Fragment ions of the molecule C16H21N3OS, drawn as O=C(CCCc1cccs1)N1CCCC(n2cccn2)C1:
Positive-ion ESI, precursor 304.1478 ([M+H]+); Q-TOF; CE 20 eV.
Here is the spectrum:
medium, 5 to 30% | 153.037 [C8H9OS+]
strong, over 30% | 84.081 [C5H10N+] / 152.119 [C8H14N3+] / 236.111 [C13H18NOS+] / 304.149 [C16H22N3OS+]
Ion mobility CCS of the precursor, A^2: 167.8
